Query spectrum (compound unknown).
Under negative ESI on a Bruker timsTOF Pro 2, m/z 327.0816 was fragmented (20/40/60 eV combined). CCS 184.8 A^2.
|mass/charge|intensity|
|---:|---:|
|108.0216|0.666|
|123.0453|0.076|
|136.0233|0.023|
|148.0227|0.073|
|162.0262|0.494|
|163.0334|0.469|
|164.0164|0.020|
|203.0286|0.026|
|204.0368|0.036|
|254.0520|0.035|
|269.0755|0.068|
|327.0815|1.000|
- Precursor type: [M-H]-
- What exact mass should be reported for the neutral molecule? 328.0882
- Best-matching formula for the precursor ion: C17H15N2O3S-
- Give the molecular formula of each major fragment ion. 269.0755 C15H13N2OS-, 254.0520 C14H10N2OS-, 204.0368 C10H8N2OS-, 163.0334 C8H7N2S-, 162.0262 C8H6N2S-, 148.0227 C8H6NS-, 123.0453 C7H7O2-, 108.0216 C6H4O2-
- What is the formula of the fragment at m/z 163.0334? C8H7N2S-
- Name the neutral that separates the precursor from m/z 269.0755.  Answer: C2H2O2
- Chemical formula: C17H16N2O3S
- Double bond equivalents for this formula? 11
- Which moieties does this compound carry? amide; methoxy; benzene ring; thiazole
- Structure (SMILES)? COc1ccc(OCC(=O)Nc2nc3ccc(C)cc3s2)cc1
